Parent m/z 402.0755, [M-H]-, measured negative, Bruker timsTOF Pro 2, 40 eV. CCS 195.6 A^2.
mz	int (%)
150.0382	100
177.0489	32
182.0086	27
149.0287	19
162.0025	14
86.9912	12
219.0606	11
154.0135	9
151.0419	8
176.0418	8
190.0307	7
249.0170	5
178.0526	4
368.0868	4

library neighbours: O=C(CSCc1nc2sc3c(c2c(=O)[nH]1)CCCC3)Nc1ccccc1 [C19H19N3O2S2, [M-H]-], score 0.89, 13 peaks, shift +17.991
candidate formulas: C19H18FN3O2S2 (+0.8 ppm), C17H19ClFNO7 (-1.6 ppm), C12H21ClF2N5O2PS (+4.4 ppm), C19H15F2N3O3S (+6.3 ppm), C14H23Cl2NO8 (+6.7 ppm); 198 CHNOPSFCl formulas within 10 ppm
formula: C19H18FN3O2S2
precursor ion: C19H17FN3O2S2-
fragments: 182.0086 C8H5FNOS-; 177.0489 C9H9N2S-; 176.0418 C9H8N2S-; 154.0135 C7H5FNS-; 150.0382 C8H8NS-; 86.9912 C3H3OS-
smiles: O=C(CSCc1nc2sc3c(c2c(=O)[nH]1)CCCC3)Nc1ccc(F)cc1
